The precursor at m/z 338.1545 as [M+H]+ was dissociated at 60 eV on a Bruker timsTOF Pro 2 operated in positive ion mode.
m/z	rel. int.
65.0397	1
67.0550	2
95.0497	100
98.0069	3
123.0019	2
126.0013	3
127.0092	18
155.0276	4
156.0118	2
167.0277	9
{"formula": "C16H23N3O3S", "smiles": "COCc1nc(C(=O)N(CCN(C)C)Cc2ccc(C)o2)cs1"}
